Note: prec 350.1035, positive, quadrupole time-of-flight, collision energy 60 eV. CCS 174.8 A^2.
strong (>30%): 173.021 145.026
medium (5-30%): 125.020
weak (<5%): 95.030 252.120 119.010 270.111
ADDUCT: [M+H]+
NEUTRAL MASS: 349.0959
PRECURSOR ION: C15H19F3NO3S+
FRAGMENTS: 173.021 C8H4F3O+; 145.026 C7H4F3+; 125.020 C7H3F2+; 95.030 C6H4F+
FORMULA: C15H18F3NO3S
RDBE: 6
GROUPS: amide, sulfone, benzene ring, piperidine, aryl fluoride
SMILES: CS(=O)(=O)CC1CCN(C(=O)c2cc(C(F)F)ccc2F)CC1
